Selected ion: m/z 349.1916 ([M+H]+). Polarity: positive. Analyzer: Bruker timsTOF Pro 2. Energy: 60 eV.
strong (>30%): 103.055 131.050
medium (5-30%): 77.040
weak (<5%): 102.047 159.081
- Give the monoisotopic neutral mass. 348.1838
- Possible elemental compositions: C22H24N2O2 (+1.6 ppm), C16H26F2N2O4 (-5.0 ppm), C14H29ClN6S (-5.7 ppm); 42 CHNOPSFCl formulas within 10 ppm
- What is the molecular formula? C22H24N2O2
- Assign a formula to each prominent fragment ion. 159.081 C11H11O+, 131.050 C9H7O+, 103.055 C8H7+, 77.040 C6H5+
- Identify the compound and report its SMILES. CC(=O)N1CCCN(C(=O)c2ccc(C3CCC3)cc2)c2ccccc21
- Any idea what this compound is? 1-[5-(4-cyclobutylbenzoyl)-2,3,4,5-tetrahydro-1H-1,5-benzodiazepin-1-yl]ethan-1-one
